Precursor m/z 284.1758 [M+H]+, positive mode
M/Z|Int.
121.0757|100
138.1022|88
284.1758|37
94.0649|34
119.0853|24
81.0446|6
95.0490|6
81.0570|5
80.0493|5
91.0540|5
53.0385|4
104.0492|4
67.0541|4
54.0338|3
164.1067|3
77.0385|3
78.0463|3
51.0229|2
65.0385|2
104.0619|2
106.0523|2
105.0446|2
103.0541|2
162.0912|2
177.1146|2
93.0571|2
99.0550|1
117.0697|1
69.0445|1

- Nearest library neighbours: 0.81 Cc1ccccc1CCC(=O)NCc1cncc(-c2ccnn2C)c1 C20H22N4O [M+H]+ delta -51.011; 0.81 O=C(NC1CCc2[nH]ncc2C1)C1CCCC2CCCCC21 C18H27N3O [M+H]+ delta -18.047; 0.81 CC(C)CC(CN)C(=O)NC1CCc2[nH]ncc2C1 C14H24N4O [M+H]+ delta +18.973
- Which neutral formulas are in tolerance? C17H21N3O (+0.2 ppm), C9H23ClFN7 (-0.8 ppm), C7H19F2N9O (+1.6 ppm), C9H25N5O3S (+2.5 ppm), C12H21F4N3 (+4.8 ppm); 6 CHNOPSFCl formulas within 5 ppm
- State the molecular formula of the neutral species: C17H21N3O
- Product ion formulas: 138.1022 C7H12N3+; 121.0757 C7H9N2+; 94.0649 C6H8N+
- Diagnostic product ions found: 91.0540 = benzyl/tropylium
- Structural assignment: CCc1cccc(CC(=O)NC2CCc3[nH]ncc3C2)c1
- Instrument: Orbitrap ID-X, MSn scans merged into one pseudo-MS2
- Which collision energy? merged NCE 20/30/40/60
